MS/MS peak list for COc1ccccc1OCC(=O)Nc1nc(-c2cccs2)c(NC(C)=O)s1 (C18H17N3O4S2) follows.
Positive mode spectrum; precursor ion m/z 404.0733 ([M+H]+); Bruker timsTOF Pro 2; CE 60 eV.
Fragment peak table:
m/z: 197.008 ab: 100
m/z: 122.037 ab: 60
m/z: 122.006 ab: 37
m/z: 121.029 ab: 30
m/z: 155.994 ab: 26
m/z: 123.014 ab: 22
m/z: 153.978 ab: 22
m/z: 179.982 ab: 21
m/z: 110.006 ab: 21
m/z: 210.016 ab: 20
m/z: 154.986 ab: 18
m/z: 196.002 ab: 17
m/z: 137.017 ab: 16
m/z: 152.030 ab: 15
m/z: 112.022 ab: 12
m/z: 124.021 ab: 11
m/z: 180.988 ab: 11
m/z: 138.025 ab: 10
m/z: 151.033 ab: 10
m/z: 77.039 ab: 10
